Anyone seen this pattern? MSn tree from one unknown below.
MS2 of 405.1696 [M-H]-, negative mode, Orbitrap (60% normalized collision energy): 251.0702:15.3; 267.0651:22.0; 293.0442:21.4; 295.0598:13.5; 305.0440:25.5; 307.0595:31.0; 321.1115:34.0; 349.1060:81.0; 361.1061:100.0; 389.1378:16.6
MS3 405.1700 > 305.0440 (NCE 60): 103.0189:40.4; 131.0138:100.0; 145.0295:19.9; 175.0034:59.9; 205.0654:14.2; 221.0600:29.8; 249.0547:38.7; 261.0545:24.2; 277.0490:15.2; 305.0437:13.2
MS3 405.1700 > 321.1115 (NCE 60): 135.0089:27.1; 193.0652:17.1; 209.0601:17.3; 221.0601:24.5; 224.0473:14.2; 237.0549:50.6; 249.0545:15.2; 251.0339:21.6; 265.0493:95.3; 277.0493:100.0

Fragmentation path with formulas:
C25H25O5- -(C5H8O)-> C20H17O4-
FORMULA	C25H26O5
NAME	isolupalbigenin
SMILES	CC(C)=CCc1cc(-c2coc3c(CC=C(C)C)c(O)cc(O)c3c2=O)ccc1O
